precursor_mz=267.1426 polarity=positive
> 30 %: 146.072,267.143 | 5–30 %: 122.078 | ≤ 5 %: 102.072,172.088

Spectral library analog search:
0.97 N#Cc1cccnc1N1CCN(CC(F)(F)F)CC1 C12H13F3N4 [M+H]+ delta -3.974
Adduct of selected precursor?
[M+H]+
Neutral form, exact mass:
266.1343
Formula:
C13H16F2N4
MS2 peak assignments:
172.088 C10H10N3+, 146.072 C8H8N3+, 122.078 C5H10F2N+
Structure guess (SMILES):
CC(F)(F)CN1CCN(c2ncccc2C#N)CC1
Instrument:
Bruker timsTOF Pro 2
Collision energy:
20 eV
CCS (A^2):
158.7
